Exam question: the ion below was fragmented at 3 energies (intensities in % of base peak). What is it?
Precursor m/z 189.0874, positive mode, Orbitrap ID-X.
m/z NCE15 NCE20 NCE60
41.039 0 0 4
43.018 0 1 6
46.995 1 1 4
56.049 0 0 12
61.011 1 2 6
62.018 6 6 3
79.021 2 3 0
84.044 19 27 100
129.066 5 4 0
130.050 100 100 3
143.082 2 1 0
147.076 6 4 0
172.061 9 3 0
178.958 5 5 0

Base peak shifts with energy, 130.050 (C5H8NO3+) first, then 84.044 (C4H6NO+) at the top of the ramp.
adduct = [M+H]+
formula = C7H12N2O4
smiles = CC(=O)NC(CCC(N)=O)C(=O)O
name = N-Acetyl-L-glutamine
